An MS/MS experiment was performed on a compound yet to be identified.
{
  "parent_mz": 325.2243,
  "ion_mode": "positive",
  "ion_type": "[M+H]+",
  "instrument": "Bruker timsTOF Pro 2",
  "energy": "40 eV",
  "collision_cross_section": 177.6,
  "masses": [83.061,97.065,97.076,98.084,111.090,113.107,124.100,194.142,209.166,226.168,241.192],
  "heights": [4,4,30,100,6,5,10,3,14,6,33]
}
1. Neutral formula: C16H28N4O3
2. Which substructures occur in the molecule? methoxy, tertiary amine, piperazine
3. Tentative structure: COC(CN1CCN(C)C(c2nc(C)no2)C1)C1CCOCC1
